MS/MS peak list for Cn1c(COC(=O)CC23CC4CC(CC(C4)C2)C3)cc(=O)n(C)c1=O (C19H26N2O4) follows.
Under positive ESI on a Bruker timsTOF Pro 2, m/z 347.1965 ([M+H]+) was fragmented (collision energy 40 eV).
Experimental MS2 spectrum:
       No.         mz  Rel. Int. assignment
         1   347.1970        100 C19H27N2O4+
         2   193.1228          3  C12H17O2+
         3   171.0771         87 C7H11N2O3+
         4   155.0824          4 C7H11N2O2+
         5   154.0747          3 C7H10N2O2+
         6   149.1333          5    C11H17+
         7   135.1176         49    C10H15+
         8   133.1019          7    C10H13+
         9   125.0719         48   C6H9N2O+
        10   114.0556          2
CCS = 186.6
